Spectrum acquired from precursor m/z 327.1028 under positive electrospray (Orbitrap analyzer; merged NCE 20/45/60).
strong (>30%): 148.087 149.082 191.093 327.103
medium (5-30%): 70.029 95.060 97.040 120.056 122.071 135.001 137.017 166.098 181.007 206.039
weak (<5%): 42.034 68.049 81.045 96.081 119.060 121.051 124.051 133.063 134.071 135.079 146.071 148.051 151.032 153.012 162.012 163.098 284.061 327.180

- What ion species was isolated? [M+H]+
- PRECURSOR_FORMULA: C15H15N6OS+
- Assign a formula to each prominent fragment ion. 191.093 C9H11N4O+, 149.082 C7H9N4+, 148.087 C8H10N3+, 137.017 C6H5N2S+, 122.071 C6H8N3+
- Which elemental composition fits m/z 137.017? C6H5N2S+
- Which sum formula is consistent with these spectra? C15H14N6OS
- Enter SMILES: O=C(c1nc2cnccc2s1)N1CCN(c2cnccn2)CC1
